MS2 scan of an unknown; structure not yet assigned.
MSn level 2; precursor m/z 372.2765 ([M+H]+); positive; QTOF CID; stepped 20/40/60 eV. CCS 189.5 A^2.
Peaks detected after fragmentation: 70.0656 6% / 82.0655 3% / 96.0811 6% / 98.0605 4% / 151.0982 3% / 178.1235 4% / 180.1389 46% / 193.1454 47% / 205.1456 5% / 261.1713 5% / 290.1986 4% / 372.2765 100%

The [M+H]+ assignment implies a neutral mass of 372.2765 - 1.0073 = 371.2692 Da.
10 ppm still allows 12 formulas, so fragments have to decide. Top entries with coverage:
C18H34FN5O2 -1.2 ppm, 90%
C21H33N5O +1.9 ppm, 100%
C19H38N3O2P -2.5 ppm, 55%
C20H37NO5 +5.5 ppm, 53%
C18H37N5OS -7.2 ppm, 90%
C21H33N5O (+1.9 ppm, RDBE 8) gives the best fit to the product ions.
Which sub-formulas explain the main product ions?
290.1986 C15H24N5O+, loss of C6H10
261.1713 C14H21N4O+, loss of C7H13N
205.1456 C11H17N4+, loss of C10H17NO
193.1454 C10H17N4+, loss of C11H17NO
180.1389 C11H18NO+, loss of C10H16N4
178.1235 C11H16NO+, loss of C10H18N4
98.0605 C5H8NO+, loss of C16H26N4
96.0811 C6H10N+, loss of C15H24N4O
70.0656 C4H8N+, loss of C17H26N4O; pyrrolinium (proline/pyrrolidine immonium)
Product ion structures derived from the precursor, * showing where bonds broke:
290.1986 *N1CCC(C(=O)N2CCC(c3nncn3C3CC3)CC2)C1
193.1454 *N1CCC(c2nncn2C2CC2)CC1
180.1389 *C(=O)C1CCN(C2CCCCC2)C1
178.1235 *C(=O)C1CCN(C2CCCCC2)C1
Record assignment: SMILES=O=C(C1CCN(C2CCCCC2)C1)N1CCC(c2nncn2C2CC2)CC1; formula=C21H33N5O
